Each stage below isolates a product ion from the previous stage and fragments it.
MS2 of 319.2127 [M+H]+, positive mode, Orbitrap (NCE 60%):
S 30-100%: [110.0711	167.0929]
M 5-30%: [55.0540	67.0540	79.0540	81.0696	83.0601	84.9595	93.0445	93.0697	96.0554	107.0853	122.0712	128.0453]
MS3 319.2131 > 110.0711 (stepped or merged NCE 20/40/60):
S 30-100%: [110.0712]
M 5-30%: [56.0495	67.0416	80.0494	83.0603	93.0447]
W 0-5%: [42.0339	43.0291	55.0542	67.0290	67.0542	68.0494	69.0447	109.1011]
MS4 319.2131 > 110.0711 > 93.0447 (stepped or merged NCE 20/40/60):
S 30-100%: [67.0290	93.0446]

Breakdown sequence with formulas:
C17H27N4O2+ -(C12H19NO2)-> C5H8N3+ -(H3N)-> C5H5N2+
{"formula": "C17H26N4O2", "smiles": "CN1CCn2nc(NC(=O)CCC3CCCCCC3)cc2C1=O"}
